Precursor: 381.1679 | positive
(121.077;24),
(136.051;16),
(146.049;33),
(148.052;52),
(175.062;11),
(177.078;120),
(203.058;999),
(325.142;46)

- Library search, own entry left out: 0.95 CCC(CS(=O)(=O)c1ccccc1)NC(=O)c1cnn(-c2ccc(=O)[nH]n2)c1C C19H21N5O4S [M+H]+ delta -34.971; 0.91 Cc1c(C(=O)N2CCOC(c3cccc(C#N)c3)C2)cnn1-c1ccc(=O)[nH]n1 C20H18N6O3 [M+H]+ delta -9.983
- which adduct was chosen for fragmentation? [M+H]+
- Anyone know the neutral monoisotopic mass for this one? 380.1597
- Which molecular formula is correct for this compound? C19H20N6O3
- 2D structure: CCC(=O)Nc1ccc(NC(=O)c2cnn(-c3ccc(=O)[nH]n3)c2C)cc1C
- MS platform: Bruker timsTOF Pro 2
- CE: 40 eV
- CCS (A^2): 205.5
